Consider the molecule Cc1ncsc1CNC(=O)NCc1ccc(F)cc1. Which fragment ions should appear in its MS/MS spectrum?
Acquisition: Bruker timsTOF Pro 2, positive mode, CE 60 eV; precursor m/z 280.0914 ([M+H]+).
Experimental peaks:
70.996   4 / 73.012   5 / 80.050   4 / 83.030   6 / 85.012   10 / 86.007   8 / 95.061   4 / 100.022   14 / 109.045   21 <C7H6F+> / 112.022   42 / 113.030   100 / 155.028   24 <C6H7N2OS+>
